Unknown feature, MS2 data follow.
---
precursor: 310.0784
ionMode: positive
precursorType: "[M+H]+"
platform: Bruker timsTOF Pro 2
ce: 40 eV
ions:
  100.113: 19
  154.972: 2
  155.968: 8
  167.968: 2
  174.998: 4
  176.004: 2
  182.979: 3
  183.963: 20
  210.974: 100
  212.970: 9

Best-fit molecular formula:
C14H16ClN3OS
Known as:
1-[3-(5-chlorothiophen-2-yl)-1H-pyrazole-4-carbonyl]-4-methylpiperidine
Q: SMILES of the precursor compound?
CC1CCN(C(=O)c2c[nH]nc2-c2ccc(Cl)s2)CC1
